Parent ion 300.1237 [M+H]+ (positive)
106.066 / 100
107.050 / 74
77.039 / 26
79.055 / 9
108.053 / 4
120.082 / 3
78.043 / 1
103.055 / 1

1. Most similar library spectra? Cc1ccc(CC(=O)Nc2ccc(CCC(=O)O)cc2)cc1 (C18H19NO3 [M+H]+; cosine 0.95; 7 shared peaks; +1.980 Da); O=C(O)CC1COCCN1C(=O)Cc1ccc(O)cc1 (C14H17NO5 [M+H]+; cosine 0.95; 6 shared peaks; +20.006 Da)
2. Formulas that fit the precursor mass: C11H23Cl2N3O2 (-1.0 ppm), C17H17NO4 (+2.2 ppm), C17H18ClN3 (-8.4 ppm), C11H22ClNO6 (+9.6 ppm), C12H15F2N5O2 (-9.9 ppm); 33 CHNOPSFCl formulas within 10 ppm
3. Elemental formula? C17H17NO4
4. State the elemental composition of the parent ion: C17H18NO4+
5. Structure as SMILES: O=C(O)CCc1ccc(NC(=O)Cc2ccc(O)cc2)cc1
6. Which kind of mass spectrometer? Bruker timsTOF Pro 2
7. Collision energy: 60 eV
8. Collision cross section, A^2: 176.1
